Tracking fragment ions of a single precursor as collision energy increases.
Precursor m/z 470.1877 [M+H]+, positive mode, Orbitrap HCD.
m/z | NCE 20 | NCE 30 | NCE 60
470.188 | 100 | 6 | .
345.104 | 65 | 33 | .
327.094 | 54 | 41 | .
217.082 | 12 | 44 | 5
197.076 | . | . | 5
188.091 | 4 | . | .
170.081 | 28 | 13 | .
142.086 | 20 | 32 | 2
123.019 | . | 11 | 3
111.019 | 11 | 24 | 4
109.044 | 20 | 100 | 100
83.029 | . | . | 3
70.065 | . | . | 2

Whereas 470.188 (C25H26F2N3O4+) is the most intense fragment under gentle conditions, 109.044 (C7H6F+) prevails under harsh ones.
fragments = 345.104 C21H14FN2O2+, 327.094 C18H13F2N2O2+, 170.081 C8H12NO3+, 142.086 C7H12NO2+, 109.044 C7H6F+
formula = C25H25F2N3O4
smiles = COC(=O)C1CCN(C(=O)c2cn(Cc3cccc(F)c3)nc2OCc2cccc(F)c2)CC1
